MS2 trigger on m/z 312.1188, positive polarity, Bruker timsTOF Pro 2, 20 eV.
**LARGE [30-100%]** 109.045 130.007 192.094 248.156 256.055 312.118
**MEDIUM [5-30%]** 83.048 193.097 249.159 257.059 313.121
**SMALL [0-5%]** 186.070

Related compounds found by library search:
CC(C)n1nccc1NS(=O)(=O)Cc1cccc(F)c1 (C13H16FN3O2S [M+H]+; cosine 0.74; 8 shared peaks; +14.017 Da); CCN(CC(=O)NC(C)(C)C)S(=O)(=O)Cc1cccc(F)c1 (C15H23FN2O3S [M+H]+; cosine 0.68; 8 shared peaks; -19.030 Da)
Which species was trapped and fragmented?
[M+H]+
Candidate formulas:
C13H23ClFNO2S (-2.2 ppm), C14H18FN3O2S (+3.7 ppm), C12H20F2NO4P (+5.5 ppm), C9H19ClFN7S (+6.4 ppm), C9H16F3N7S (-8.0 ppm); 42 CHNOPSFCl formulas within 10 ppm
What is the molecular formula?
C14H18FN3O2S
What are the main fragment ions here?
256.055 C10H11FN3O2S+; 186.070 C7H12N3OS+; 130.007 C3H4N3OS+; 109.045 C7H6F+
What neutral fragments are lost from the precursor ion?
C4H8 (butene) to 256.055
SMILES:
O=S(=O)(Cc1cccc(F)c1)Nc1ccnn1CC(C)C
Molecule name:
1-(3-fluorophenyl)-N-[1-(2-methylpropyl)-1H-pyrazol-5-yl]methanesulfonamide
